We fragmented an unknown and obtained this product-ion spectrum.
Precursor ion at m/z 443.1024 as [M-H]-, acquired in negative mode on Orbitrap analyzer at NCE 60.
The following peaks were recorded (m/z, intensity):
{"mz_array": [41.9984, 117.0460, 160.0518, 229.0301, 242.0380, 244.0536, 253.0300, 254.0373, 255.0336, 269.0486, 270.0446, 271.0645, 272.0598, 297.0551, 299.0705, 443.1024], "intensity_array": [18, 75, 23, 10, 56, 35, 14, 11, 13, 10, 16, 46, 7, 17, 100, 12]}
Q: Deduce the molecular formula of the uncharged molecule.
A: C23H17ClN6O2
Q: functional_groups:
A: amide; benzene ring; imidazole; pyrazole; pyrimidine; aryl chloride
Q: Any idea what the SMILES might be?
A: O=C(c1ccc2nc[nH]c2c1)N1CCc2c(nc3cc(-c4ccccc4Cl)[nH]n3c2=O)C1
